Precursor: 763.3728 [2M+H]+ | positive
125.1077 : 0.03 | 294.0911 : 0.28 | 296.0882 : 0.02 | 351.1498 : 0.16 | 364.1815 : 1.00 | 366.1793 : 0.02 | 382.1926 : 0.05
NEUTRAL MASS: 381.1835
FORMULA: C17H27N5O3S
SMILES: CC(CN)N(C)C(=O)CCc1nc2cc(S(=O)(=O)N(C)C)ccc2n1C
INSTRUMENT: Bruker timsTOF Pro 2
COLLISION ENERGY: 60 eV
CCS: 255.7
